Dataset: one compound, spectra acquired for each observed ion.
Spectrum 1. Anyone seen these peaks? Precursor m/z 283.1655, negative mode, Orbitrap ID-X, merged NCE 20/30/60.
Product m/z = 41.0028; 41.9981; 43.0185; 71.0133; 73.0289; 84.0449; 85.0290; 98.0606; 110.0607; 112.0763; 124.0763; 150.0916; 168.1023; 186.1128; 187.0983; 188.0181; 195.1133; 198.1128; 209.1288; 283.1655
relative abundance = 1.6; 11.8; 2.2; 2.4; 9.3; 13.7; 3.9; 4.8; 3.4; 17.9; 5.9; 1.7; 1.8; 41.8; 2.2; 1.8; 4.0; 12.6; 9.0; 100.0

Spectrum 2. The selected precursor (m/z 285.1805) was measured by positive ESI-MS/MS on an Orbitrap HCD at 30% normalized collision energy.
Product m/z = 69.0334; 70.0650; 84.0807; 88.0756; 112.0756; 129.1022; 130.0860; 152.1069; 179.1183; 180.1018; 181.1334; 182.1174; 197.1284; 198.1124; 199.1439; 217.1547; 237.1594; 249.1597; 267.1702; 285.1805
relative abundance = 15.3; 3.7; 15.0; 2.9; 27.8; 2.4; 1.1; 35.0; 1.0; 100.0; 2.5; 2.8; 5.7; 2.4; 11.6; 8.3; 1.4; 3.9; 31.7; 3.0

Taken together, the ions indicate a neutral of 284.1728 from 283.1655 as [M-H]-; 284.1732 from 285.1805 as [M+H]+.
Question: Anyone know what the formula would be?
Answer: C14H24N2O4
Question: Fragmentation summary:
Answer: from the [M-H]- precursor, 198.1128 C10H16NO3-, 186.1128 C9H16NO3-, 112.0763 C6H10NO-, 84.0449 C4H6NO-, 41.9981 CNO-
Question: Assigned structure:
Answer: CC(O)(CO)CNC(=O)C1CCCN(C(=O)C2CC2)C1
